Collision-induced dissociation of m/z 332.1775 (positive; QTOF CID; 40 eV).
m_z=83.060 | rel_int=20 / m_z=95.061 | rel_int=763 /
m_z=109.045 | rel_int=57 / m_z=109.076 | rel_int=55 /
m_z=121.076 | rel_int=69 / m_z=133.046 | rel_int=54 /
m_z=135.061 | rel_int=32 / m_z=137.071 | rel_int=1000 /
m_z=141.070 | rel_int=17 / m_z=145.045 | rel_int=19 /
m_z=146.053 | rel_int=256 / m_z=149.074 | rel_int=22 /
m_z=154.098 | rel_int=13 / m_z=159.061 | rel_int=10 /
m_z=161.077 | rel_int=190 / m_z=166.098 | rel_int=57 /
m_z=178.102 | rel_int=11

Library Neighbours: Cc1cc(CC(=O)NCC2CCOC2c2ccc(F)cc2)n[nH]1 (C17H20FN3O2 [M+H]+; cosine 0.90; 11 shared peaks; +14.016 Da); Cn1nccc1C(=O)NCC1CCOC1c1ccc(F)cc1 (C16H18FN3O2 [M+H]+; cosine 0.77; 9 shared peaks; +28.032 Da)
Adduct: [M+H]+
Neutral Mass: 331.1696
Candidate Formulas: C18H22FN3O2 (+1.9 ppm), C8H20F3N9O2 (+3.1 ppm), C21H21N3O (+5.3 ppm); 37 CHNOPSFCl formulas within 10 ppm
Formula: C18H22FN3O2
Fragments: 166.098 C8H12N3O+; 161.077 C11H10F+; 146.053 C10H7F+; 137.071 C7H9N2O+; 121.076 C7H9N2+; 109.076 C6H9N2+; 109.045 C7H6F+; 95.061 C5H7N2+
Diagnostic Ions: 109.045 = fluorobenzyl
Groups: amide, benzene ring, pyrazole, aryl fluoride
Smiles: Cn1nccc1CCC(=O)NCC1CCOC1c1ccc(F)cc1
Name: N-{[(2R,3S)-2-(4-fluorophenyl)oxolan-3-yl]methyl}-3-(1-methyl-1H-pyrazol-5-yl)propanamide
